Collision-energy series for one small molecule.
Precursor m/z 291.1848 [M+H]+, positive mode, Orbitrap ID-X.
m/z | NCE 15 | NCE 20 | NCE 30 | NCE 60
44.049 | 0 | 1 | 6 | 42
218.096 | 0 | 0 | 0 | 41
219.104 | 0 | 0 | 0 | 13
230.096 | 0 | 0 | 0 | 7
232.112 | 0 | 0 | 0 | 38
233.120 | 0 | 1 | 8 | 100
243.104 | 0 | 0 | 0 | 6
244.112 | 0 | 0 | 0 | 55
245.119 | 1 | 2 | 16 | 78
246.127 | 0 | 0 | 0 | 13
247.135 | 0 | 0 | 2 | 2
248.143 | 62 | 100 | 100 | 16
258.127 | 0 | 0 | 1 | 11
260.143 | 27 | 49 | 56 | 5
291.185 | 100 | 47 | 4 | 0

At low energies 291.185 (C20H23N2+) dominates the spectrum; 233.120 (C17H15N+) does so at high energies.
Question: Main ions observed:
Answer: 260.143 C19H18N+; 258.127 C19H16N+; 248.143 C18H18N+; 246.127 C18H16N+; 245.119 C18H15N+; 244.112 C18H14N+; 233.120 C17H15N+; 232.112 C17H14N+
Question: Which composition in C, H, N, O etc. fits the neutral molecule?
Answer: C20H22N2
Question: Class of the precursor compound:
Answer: Benzocycloheptapyridines
Question: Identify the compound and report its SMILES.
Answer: CN1CCC(=C2c3ccccc3CCc3cccnc32)CC1
Question: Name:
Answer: Azatadine
